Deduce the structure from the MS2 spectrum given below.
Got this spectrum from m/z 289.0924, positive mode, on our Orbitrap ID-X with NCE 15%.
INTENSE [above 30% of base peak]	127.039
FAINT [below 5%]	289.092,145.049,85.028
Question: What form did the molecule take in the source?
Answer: [M+H]+
Question: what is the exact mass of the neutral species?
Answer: 288.0845
Question: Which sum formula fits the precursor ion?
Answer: C12H17O8+
Question: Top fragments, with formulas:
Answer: 127.039 C6H7O3+
Question: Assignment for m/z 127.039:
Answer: C6H7O3+
Question: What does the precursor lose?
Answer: C6H10O5 (an anhydrohexose) to 127.039
Question: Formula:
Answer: C12H16O8
Question: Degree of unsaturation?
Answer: 5
Question: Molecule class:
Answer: Organic oxygen compounds > Organooxygen compounds > Carbohydrates and carbohydrate conjugates
Question: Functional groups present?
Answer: alcohol, glycoside
Question: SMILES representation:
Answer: o1ccc(=O)c(OC2OC(CO)C(O)C(O)C2O)c1C
Question: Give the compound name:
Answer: Dianthoside
